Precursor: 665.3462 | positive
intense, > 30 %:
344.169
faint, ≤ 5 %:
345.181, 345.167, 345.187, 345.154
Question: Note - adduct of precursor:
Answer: [2M+Na]+
Question: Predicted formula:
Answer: C15H23N5O3
Question: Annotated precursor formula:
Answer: C30H46N10NaO6+
Question: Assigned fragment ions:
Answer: 344.169 C15H23N5NaO3+
Question: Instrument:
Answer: Bruker timsTOF Pro 2
Question: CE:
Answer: 20 eV
Question: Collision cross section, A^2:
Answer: 248.4
